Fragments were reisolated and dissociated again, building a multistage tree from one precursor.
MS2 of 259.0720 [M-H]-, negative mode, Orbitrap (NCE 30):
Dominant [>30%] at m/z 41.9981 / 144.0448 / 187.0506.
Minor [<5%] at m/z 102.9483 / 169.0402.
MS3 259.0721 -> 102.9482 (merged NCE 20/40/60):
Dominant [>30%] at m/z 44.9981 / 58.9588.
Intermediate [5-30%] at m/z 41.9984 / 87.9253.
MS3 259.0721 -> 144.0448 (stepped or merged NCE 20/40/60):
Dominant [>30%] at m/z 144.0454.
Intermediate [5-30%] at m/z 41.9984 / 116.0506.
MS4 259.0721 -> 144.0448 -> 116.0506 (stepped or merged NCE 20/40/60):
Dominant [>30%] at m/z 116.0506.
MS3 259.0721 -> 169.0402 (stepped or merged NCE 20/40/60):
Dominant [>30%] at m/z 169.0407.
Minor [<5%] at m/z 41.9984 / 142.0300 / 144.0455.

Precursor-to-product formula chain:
C13H11N2O4- -(C4H5NO3)-> C9H6NO- -(CO)-> C8H6N-
C13H11N2O4- -(C3H6O3)-> C10H5N2O-
formula: C13H12N2O4
smiles: O=C(O)CCNC(=O)c1cc2ccccc2c(=O)[nH]1
